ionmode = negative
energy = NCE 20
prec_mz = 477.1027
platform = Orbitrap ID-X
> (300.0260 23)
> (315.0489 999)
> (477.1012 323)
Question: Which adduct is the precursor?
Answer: [M-H]-
Question: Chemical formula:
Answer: C22H22O12
Question: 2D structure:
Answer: COc1c(-c2ccc(O)c(OC3OC(CO)C(O)C(O)C3O)c2)oc2cc(O)cc(O)c2c1=O
